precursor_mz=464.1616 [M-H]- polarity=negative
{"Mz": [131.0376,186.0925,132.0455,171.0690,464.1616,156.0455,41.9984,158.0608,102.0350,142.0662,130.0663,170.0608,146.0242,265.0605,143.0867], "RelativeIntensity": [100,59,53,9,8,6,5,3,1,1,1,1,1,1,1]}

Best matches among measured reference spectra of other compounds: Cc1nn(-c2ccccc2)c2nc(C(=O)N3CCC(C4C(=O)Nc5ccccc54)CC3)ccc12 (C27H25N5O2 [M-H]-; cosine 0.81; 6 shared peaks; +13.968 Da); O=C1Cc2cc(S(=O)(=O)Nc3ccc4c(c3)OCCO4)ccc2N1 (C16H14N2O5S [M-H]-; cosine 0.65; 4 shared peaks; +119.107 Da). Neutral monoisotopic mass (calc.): 465.1689. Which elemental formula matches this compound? C28H23N3O4. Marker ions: 41.9984 = cyanate. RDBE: 19. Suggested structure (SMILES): O=C1c2ccccc2C(=O)N1c1cccc(C(=O)N2CCC(C3C(=O)Nc4ccccc43)CC2)c1. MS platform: Orbitrap ID-X, MSn scans merged into one pseudo-MS2. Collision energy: stepped or merged NCE 20/40/45/60.
